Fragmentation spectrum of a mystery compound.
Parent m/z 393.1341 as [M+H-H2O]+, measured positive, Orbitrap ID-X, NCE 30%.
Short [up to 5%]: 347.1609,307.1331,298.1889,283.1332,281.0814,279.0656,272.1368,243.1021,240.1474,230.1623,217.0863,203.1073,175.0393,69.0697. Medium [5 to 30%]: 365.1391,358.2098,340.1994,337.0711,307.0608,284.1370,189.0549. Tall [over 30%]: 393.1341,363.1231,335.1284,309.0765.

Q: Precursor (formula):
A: C23H21O6+
Q: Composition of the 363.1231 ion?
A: C22H19O5+
Q: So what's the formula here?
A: C23H22O7
Q: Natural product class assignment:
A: Shikimates and Phenylpropanoids; Isoflavonoids; Rotenoids
Q: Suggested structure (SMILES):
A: COc1ccc2c(c1CC=C(C)C)OC1COc3cc4c(cc3C1(O)C2=O)OCO4
Q: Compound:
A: Usararotenoid C
Q: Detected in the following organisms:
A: Millettia usaramensis
